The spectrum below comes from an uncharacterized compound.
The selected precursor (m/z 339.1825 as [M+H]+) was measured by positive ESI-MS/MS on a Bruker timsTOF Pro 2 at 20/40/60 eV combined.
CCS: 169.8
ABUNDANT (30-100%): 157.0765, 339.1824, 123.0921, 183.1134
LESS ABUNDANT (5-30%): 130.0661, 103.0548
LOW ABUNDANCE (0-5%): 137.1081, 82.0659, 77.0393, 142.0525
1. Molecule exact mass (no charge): 338.1743
2. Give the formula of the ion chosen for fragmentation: C19H23N4O2+
3. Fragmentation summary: 183.1134 C9H15N2O2+, 157.0765 C10H9N2+, 123.0921 C7H11N2+, 103.0548 C8H7+
4. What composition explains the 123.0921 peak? C7H11N2+
5. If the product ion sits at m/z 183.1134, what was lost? C10H8N2
6. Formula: C19H22N4O2
7. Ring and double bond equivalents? 11
8. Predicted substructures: ester, benzene ring, imidazole, pyrazole
9. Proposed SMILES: Cc1nn(C)c(C)c1CCC(=O)OCc1ccc(-c2c[nH]cn2)cc1
